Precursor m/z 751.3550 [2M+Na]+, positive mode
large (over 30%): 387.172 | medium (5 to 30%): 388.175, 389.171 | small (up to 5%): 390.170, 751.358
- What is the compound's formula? C19H28N2O3S
- Instrument: Bruker timsTOF Pro 2
- CE: 20 eV
- CCS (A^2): 277.6
